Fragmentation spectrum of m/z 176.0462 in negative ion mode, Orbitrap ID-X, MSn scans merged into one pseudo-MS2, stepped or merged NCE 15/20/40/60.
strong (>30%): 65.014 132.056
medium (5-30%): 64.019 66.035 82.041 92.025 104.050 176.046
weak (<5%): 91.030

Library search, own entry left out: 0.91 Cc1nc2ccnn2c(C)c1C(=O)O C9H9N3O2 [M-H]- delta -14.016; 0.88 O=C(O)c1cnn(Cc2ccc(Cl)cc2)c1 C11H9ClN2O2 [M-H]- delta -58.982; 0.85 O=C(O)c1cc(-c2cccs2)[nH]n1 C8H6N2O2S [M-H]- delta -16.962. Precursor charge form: [M-H]-. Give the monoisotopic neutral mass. 177.0538. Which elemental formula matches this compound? C8H7N3O2. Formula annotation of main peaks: 132.056 C7H6N3-. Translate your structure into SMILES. Cc1c(C(=O)O)cnc2ccnn12.
